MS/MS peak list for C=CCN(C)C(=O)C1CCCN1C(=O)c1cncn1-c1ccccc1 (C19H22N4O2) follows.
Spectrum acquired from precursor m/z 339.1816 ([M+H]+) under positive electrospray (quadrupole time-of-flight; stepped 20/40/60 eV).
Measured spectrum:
116.050;226, 143.061;60 [C9H7N2+], 171.056;1000 [C10H7N2O+]
240.113;275 [C14H14N3O+], 268.109;69 [C15H14N3O2+], 339.182;287 [C19H23N4O2+]
